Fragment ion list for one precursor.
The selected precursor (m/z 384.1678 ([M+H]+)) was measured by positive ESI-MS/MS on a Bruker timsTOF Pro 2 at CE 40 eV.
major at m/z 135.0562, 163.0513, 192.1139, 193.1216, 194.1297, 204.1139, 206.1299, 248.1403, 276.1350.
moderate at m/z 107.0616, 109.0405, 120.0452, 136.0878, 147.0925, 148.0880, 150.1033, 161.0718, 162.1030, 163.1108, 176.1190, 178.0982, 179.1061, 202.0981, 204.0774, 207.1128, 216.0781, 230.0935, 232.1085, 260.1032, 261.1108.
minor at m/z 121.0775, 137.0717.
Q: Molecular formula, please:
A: C19H21N5O4
Q: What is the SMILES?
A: CN(C(=O)CCc1nc(-c2ccoc2)no1)c1ccc(N2CCOCC2)nc1
